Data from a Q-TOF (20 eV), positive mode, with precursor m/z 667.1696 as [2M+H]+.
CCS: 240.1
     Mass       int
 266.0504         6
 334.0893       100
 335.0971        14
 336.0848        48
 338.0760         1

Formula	C15H16ClN5S
Precursor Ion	C30H33Cl2N10S2+
